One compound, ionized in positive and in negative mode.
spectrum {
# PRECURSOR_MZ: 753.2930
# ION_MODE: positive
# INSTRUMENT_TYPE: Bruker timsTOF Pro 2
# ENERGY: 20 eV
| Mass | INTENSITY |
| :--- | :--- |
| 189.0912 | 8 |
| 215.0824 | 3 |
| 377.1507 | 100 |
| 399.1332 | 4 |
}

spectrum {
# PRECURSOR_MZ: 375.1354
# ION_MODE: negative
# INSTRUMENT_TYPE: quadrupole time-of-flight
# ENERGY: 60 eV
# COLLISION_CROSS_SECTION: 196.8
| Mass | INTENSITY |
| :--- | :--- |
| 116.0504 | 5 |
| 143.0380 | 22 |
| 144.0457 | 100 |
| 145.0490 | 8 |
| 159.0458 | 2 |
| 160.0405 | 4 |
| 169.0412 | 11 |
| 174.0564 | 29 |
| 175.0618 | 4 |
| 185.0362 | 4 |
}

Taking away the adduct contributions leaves 376.1429 from 753.2930 as [2M+H]+, 376.1427 from 375.1354 as [M-H]-.
1. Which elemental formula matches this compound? C22H20N2O4
2. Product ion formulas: from the [2M+H]+ precursor, 377.1507 C22H21N2O4+, 215.0824 C12H11N2O2+, 189.0912 C12H13O2+
3. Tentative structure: CCOc1cccc2cc(C(C)NC(=O)c3c[nH]c(=O)c4ccccc34)oc12
